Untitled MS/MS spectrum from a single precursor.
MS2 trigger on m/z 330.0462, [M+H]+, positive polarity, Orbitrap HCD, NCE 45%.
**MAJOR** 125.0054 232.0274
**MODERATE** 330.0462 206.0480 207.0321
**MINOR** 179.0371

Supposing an [M+H]+ ion, M works out to 330.0462 - 1.0073 = 329.0389 Da.
Formula: C16H12ClN3OS, -0.1 ppm, RDBE 12 (one of 40 candidates at 5 ppm).
Observed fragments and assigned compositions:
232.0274 C11H7ClN3O+, loss of C5H6S
206.0480 C10H9ClN3+, loss of C6H4OS
125.0054 C6H5OS+, loss of C10H8ClN3
Fragment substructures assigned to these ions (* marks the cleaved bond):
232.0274 *C(=O)Nc1cnc(-c2ccc(Cl)cc2)nc1
206.0480 *Nc1cnc(-c2ccc(Cl)cc2)nc1
125.0054 *C(=O)c1sccc1C
Best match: N-[2-(4-chlorophenyl)pyrimidin-5-yl]-3-methylthiophene-2-carboxamide (C16H12ClN3OS), SMILES c1cc(C)c(C(=O)Nc2cnc(-c3ccc(Cl)cc3)nc2)s1
